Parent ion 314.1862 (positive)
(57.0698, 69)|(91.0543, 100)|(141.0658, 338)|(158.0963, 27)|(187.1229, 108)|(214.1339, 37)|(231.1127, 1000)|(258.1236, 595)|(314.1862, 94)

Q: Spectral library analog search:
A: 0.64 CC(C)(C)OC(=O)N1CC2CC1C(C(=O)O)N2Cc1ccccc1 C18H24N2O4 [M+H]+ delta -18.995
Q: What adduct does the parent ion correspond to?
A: [M+H]+
Q: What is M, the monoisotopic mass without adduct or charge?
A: 313.1790
Q: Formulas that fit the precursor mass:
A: C18H23N3O2 (-0.3 ppm), C15H27ClF3N (+1.6 ppm), C13H24ClN7 (+2.4 ppm), C15H24FN3O3 (-4.0 ppm); 13 CHNOPSFCl formulas within 5 ppm
Q: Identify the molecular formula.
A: C18H23N3O2
Q: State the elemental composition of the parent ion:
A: C18H24N3O2+
Q: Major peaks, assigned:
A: 258.1236 C14H16N3O2+, 231.1127 C13H15N2O2+, 214.1339 C13H16N3+, 187.1229 C12H15N2+, 91.0543 C7H7+, 57.0698 C4H9+
Q: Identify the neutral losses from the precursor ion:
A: C4H8 (butene) to 258.1236, C5H8O2 (a Boc group, as isobutene + CO2) to 214.1339
Q: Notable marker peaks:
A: 91.0543 = benzyl/tropylium; 57.0698 = butyl cation
Q: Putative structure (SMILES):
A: CC(C)(C)OC(=O)N1CC2CC1C(C#N)N2Cc1ccccc1
Q: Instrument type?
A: Orbitrap ID-X
Q: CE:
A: 15% (normalized)
